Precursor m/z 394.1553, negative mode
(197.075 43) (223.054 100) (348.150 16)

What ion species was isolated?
[M+HCOO]-
Candidate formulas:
C16H23N5O2S (-0.4 ppm), C11H26F2N3O5P (-2.1 ppm), C13H24FN5O3S (-3.7 ppm), C11H18F3N9O (-4.4 ppm); 24 CHNOPSFCl formulas within 5 ppm
Predicted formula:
C16H23N5O2S
Elemental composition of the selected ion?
C17H24N5O4S-
Label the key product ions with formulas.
348.150 C16H22N5O2S-; 223.054 C10H11N2O2S-; 197.075 C9H13N2OS-
What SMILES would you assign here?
n1ccc(NC(=O)NC(CC)C(=O)NCc2cccs2)n1CCC
Instrument:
Orbitrap ID-X
Collision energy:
20% (normalized)
